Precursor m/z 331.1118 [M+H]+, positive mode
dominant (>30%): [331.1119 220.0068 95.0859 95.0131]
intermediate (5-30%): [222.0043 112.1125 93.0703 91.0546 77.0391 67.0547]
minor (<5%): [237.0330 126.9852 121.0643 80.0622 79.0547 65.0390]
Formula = C17H18N2O3S
Precursor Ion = C17H19N2O3S+
Smiles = O=C(Nc1ccc(C(=O)NC(C2CC2)C2CC2)s1)c1ccco1
Instrument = Bruker timsTOF Pro 2
Collision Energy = 20/40/60 eV combined
Ccs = 180.2
